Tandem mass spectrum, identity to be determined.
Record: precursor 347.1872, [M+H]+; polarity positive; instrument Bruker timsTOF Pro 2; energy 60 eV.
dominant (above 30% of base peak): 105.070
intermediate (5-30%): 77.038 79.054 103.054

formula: C21H22N4O
smiles: CCCCc1nc2c3ccccc3n(Cc3cccc(C)c3)c(=O)n2n1
